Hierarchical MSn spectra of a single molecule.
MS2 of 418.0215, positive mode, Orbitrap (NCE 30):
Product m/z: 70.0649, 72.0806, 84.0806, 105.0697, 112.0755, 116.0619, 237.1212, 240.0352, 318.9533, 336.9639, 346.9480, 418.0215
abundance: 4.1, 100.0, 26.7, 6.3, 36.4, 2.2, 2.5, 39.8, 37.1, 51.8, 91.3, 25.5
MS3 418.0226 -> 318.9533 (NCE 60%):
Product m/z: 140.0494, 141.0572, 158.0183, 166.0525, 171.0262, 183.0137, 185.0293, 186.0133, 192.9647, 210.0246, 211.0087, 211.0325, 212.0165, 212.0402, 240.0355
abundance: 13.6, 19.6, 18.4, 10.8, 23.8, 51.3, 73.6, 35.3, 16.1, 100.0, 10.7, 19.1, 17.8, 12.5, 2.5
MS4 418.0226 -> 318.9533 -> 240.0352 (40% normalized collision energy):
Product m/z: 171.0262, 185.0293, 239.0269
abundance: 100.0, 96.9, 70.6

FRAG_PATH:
C18H17BrN3O2S+ -(C5H9NO)-> C13H8BrN2OS+ -(Br)-> C13H8N2OS+
ADDUCT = [M+H]+
FORMULA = C18H16BrN3O2S
SMILES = O=C(Cn1cnc2scc(-c3ccc(Br)cc3)c2c1=O)N1CCCC1
